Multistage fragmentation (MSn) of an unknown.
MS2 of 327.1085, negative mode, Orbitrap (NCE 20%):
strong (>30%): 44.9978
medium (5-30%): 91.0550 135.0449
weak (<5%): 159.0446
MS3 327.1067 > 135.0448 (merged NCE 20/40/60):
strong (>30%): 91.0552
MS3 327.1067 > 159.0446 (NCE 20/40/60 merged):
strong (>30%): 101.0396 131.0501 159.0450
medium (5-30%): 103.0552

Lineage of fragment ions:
C15H19O8- -(C7H12O6)-> C8H7O2-
C15H19O8- -(C5H12O6)-> C10H7O2-
adduct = [M+HCOO]-
formula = C14H18O6
class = Organic oxygen compounds > Organooxygen compounds > Carbohydrates and carbohydrate conjugates
smiles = CC1OC(OC(=O)Cc2ccccc2)C(O)C(O)C1O
name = Phenylacetyl 6-deoxy-alpha-L-talopyranoside
